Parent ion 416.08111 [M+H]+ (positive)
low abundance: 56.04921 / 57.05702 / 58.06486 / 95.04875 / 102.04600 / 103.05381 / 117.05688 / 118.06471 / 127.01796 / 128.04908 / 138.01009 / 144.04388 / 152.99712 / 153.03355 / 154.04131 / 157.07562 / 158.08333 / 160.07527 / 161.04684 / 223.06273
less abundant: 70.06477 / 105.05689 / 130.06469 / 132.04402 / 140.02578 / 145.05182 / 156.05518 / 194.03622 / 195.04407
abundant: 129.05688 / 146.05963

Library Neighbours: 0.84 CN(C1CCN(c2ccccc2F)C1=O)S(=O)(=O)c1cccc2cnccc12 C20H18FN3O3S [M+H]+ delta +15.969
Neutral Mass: 415.0757
Formula: C20H18ClN3O3S
Smiles: CN(C1CCN(c2ccccc2Cl)C1=O)S(=O)(=O)c1cccc2cnccc12
Name: N-[1-(2-chlorophenyl)-2-oxopyrrolidin-3-yl]-N-methylisoquinoline-5-sulfonamide
Instrument: Orbitrap ID-X
Collision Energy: NCE 60
